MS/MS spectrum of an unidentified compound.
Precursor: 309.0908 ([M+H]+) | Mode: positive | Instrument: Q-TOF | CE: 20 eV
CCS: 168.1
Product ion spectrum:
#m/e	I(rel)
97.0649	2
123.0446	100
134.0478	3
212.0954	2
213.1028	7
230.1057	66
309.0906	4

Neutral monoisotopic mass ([M+H]+): 309.0908 - 1.0073 = 308.0835 Da
Formula: C14H16N2O4S, +1.4 ppm, RDBE 8 (one of 63 candidates at 10 ppm).
Product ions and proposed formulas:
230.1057 C13H14N2O2+, loss of CH3O2S
213.1028 C13H13N2O+, loss of CH4O3S
123.0446 C7H7O2+, loss of C7H10N2O2S
Substructures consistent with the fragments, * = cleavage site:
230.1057 *Nc1ccccc1NC(=O)c1ccc(CC)o1
123.0446 *C(=O)c1ccc(CC)o1
Spectrum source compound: CCc1ccc(C(=O)Nc2ccccc2NS(C)(=O)=O)o1, C14H16N2O4S.
